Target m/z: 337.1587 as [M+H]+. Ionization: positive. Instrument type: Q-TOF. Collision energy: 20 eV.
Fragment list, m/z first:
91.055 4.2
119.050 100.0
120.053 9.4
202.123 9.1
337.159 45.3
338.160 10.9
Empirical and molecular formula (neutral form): C17H24N2O3S. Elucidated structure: Cc1ccccc1C(=O)N1CCC(N2CCS(=O)(=O)CC2)CC1.
